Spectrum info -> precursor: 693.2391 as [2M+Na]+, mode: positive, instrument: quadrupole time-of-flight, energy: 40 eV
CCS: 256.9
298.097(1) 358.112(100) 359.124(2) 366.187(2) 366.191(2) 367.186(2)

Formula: C17H16F3N3O
